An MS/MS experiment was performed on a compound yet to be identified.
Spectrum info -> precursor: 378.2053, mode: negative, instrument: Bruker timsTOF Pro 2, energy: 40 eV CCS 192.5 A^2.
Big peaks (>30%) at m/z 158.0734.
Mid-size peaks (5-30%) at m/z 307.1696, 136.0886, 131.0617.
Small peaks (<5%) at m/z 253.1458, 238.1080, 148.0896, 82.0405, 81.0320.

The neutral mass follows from [M-H]- as 378.2053 + 1.0073 = 379.2126 Da.
44 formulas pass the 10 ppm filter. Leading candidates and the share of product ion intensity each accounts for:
C20H25N7O +1.4 ppm, 100%
C17H26FN7O2 -1.6 ppm, 99%
C18H30N5O2P -3.0 ppm, 99%
C18H35FNO2PS +4.1 ppm, 99%
C17H29N7OS -7.5 ppm, 99%
Best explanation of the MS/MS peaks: C20H25N7O (+1.4 ppm, RDBE 12).
Assigned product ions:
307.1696 C17H19N6-, loss of C3H5NO
158.0734 C9H8N3-, loss of C11H16N4O
136.0886 C7H10N3-, loss of C13H14N4O
131.0617 C8H7N2-, loss of C12H17N5O
82.0405 C3H4N3-, loss of C17H20N4O
Record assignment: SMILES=CCNC(=O)Nc1c[nH]nc1C1CCCN(c2ncnc3ccc(C)cc23)C1; formula=C20H25N7O
